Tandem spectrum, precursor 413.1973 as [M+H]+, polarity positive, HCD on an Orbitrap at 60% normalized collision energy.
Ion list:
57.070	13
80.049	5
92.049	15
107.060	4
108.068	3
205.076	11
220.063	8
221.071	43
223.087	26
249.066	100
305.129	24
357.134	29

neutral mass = 412.1899
precursor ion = C25H25N4O2+
fragments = 357.134 C21H17N4O2+, 305.129 C19H17N2O2+, 249.066 C15H9N2O2+, 223.087 C14H11N2O+, 221.071 C14H9N2O+, 205.076 C14H9N2+, 92.049 C6H6N+, 57.070 C4H9+
neutral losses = C4H8 (butene) to 357.134
diagnostic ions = 57.070 = butyl cation
formula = C25H24N4O2
rdbe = 16
groups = amide; benzene ring; pyridine
smiles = c1cc(CNC(=O)c2ccc(-c3nc4ccccc4n(CC(C)C)c3=O)cc2)ccn1
name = 4-[4-(2-METHYLPROPYL)-3-OXO-3,4-DIHYDROQUINOXALIN-2-YL]-N-[(PYRIDIN-4-YL)METHYL]BENZAMIDE
